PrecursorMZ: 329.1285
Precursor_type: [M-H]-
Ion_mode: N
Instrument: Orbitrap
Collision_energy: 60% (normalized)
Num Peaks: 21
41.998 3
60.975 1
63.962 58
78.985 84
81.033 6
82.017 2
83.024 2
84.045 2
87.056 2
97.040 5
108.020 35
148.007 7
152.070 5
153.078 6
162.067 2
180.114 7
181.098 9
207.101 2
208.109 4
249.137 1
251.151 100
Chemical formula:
C13H22N4O4S
Structure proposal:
CN(CC(=O)Nc1cnn(CC2CCOCC2)c1)S(C)(=O)=O
